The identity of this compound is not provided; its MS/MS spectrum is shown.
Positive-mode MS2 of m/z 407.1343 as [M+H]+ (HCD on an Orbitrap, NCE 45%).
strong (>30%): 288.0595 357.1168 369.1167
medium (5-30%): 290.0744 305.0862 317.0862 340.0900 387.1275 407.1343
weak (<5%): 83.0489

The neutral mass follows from [M+H]+ as 407.1343 - 1.0073 = 406.1270 Da.
Tolerance 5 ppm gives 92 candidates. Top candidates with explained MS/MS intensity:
C17H22F3N2O4P +0.2 ppm, 98%
C12H28FN4O4PS2 -0.8 ppm, 100%
C11H24FN4O9P +1.3 ppm, 100%
C22H19FN4OS +1.6 ppm, 100%
C14H20F6N4OS +2.0 ppm, 100%
Coverage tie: C22H19FN4OS and C11H24FN4O9P. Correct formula C22H19FN4OS, mass error +1.6 ppm, RDBE 15.
Proposed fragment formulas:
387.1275 C22H19N4OS+, loss of hydrogen fluoride (FH)
369.1167 C22H17N4S+, loss of FH3O
357.1168 C21H17N4S+, loss of CH3FO
340.0900 C21H14N3S+, loss of CH6FNO
317.0862 C15H14FN4OS+, loss of C7H6
290.0744 C17H12N3S+, loss of C5H8FNO
288.0595 C17H10N3S+, loss of C5H10FNO
Rough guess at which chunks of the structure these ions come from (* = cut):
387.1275 *C1(CO)CCN(c2nc(-c3ccccn3)nc3scc(-c4ccccc4)c23)C1
369.1167 *CC1(*)CCN(c2nc(-c3ccccn3)nc3scc(-c4ccccc4)c23)C1
357.1168 *C1(*)CCN(c2nc(-c3ccccn3)nc3scc(-c4ccccc4)c23)C1
290.0744 *c1nc(-c2ccccn2)nc2scc(-c3ccccc3)c12
Result: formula C22H19FN4OS, SMILES OCC1(F)CCN(c2nc(-c3ccccn3)nc3scc(-c4ccccc4)c23)C1
